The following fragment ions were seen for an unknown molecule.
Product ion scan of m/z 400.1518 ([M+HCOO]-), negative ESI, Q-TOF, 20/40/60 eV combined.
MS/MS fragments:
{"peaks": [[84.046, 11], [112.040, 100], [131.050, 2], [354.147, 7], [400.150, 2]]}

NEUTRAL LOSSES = CH2O2 (formic acid from the adduct) to 354.147
FORMULA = C19H21N3O4
SMILES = CNC(=O)C1CC(=O)N(C2CN(C(=O)c3cc4cc(C)ccc4o3)C2)C1
NAME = N-methyl-1-[1-(5-methyl-1-benzofuran-2-carbonyl)azetidin-3-yl]-5-oxopyrrolidine-3-carboxamide
